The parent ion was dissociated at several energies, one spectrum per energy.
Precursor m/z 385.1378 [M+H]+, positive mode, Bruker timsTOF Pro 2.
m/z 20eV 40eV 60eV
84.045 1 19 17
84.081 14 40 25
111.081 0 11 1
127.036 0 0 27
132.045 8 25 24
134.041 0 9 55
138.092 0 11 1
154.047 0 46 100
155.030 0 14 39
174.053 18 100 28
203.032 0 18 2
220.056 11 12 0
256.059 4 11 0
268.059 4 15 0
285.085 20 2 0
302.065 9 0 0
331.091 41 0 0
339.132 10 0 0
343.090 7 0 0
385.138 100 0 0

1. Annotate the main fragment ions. 339.132 C17H18F3N2O2+, 331.091 C14H14F3N2O4+, 285.085 C13H12F3N2O2+, 268.059 C13H9F3NO2+, 256.059 C12H9F3NO2+, 203.032 C9H6F3O2+, 174.053 C8H7F3N+, 155.030 C8H5F2O+
2. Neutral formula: C18H19F3N2O4
3. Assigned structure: O=C(NC(C(=O)O)c1ccccc1C(F)(F)F)C1CC(=O)N(CC2CC2)C1
4. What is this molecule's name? 2-{[1-(cyclopropylmethyl)-5-oxopyrrolidin-3-yl]formamido}-2-[2-(trifluoromethyl)phenyl]acetic acid
